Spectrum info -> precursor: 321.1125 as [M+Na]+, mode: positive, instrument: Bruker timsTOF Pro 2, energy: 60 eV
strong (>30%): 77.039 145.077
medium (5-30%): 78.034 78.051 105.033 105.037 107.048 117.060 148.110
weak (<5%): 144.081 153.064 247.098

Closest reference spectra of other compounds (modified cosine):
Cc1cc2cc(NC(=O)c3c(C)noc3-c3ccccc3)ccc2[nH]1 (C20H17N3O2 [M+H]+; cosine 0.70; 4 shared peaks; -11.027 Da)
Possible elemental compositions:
C16H15FN4O (+1.0 ppm), C12H23FO5S (-5.8 ppm), C18H18O4 (+9.3 ppm); 31 CHNOPSFCl formulas within 10 ppm
Formula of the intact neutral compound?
C16H15FN4O
Give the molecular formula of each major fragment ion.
247.098 C15H11N4+; 78.034 C5H4N+; 77.039 C6H5+
Can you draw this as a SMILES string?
Cc1[nH]ccc1C(=O)NCc1ccn(-c2ccc(F)cc2)n1
